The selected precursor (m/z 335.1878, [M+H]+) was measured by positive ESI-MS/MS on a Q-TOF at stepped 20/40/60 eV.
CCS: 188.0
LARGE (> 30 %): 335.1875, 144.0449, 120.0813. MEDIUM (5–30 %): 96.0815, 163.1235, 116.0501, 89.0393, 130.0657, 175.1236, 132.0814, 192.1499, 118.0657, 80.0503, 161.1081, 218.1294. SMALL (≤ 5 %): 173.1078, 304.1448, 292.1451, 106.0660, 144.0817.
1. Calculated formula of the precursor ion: C20H23N4O+
2. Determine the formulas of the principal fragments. 163.1235 C10H15N2+; 144.0449 C9H6NO+; 120.0813 C8H10N+; 116.0501 C8H6N+; 96.0815 C6H10N+
3. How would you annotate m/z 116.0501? C8H6N+
4. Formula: C20H22N4O
5. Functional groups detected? amide, tertiary amine, benzene ring, pyridine, indole, pyrrolidine
6. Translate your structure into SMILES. CN1CCC(CNC(=O)c2cc3ccccc3[nH]2)C1c1cccnc1
